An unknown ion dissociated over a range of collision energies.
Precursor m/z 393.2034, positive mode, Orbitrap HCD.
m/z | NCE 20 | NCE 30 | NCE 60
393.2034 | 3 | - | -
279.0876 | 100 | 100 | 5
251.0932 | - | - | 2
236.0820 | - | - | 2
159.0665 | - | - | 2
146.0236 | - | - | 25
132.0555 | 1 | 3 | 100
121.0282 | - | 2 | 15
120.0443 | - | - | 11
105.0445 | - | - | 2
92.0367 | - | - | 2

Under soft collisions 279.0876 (C15H11N4O2+) leads; under hard collisions 132.0555 (C7H6N3+) leads.
Q: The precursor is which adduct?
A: [M+H]+
Q: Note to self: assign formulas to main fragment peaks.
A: 279.0876 C15H11N4O2+; 146.0236 C8H4NO2+; 132.0555 C7H6N3+; 120.0443 C7H6NO+
Q: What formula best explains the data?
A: C21H24N6O2
Q: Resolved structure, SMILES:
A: CCN1CCN(C(=O)c2ccc(NC(=O)c3nc(C)nc4[nH]ccc34)cc2)CC1
